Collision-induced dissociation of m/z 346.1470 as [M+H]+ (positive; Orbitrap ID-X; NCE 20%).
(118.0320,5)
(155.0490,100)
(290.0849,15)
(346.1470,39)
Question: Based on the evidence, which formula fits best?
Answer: C19H23NO3S
Question: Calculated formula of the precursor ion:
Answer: C19H24NO3S+
Question: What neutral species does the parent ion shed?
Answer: C4H8 (butene) to 290.0849
Question: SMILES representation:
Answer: c1(C(=O)N2CCC(S(=O)(=O)C(C)(C)C)C2)ccc2ccccc2c1
